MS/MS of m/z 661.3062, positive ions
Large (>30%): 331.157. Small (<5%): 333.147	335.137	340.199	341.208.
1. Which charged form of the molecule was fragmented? [2M+H]+
2. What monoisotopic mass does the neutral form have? 330.1492
3. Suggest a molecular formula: C17H19FN4O2
4. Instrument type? Bruker timsTOF Pro 2
5. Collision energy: 20 eV
6. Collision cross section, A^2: 239.6
